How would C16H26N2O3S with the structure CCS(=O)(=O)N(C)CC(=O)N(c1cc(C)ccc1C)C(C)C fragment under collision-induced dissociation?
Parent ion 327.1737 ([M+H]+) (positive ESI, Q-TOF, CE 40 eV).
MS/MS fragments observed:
mz,intensity,formula
105.071,5,C8H9+
117.058,3,C8H7N+
122.097,18,C8H12N+
123.082,3,
132.082,15,C9H10N+
134.098,4,C9H12N+
136.043,100,C4H10NO2S+
150.092,45,C9H12NO+
160.076,2,C10H10NO+
164.144,7,C11H18N+
176.144,3,C12H18N+
192.139,9,C12H18NO+
Collision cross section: 174.7
